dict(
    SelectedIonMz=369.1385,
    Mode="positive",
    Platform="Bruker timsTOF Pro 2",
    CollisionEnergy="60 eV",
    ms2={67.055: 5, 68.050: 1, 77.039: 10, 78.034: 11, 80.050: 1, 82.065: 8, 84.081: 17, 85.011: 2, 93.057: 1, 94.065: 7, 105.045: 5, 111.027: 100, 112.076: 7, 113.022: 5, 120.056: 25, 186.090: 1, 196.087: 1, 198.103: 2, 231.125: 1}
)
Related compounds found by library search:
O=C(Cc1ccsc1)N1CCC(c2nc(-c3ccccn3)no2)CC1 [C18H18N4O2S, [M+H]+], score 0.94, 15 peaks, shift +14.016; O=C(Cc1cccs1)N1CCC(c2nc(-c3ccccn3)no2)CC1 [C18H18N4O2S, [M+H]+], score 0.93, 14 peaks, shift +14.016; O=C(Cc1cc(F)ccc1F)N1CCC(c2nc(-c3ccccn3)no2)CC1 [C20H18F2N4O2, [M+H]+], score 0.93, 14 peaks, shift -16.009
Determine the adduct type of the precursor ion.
[M+H]+
Neutral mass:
368.1307
Formulas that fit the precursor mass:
C19H20N4O2S (+1.4 ppm), C8H23ClF2N8O2S (-2.5 ppm), C12H21FN4O8 (-8.5 ppm); 105 CHNOPSFCl formulas within 10 ppm
Q: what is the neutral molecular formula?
C19H20N4O2S
Proposed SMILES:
n1c(-c2ccccn2)noc1C1CCN(C(=O)Cc2ccsc2C)CC1
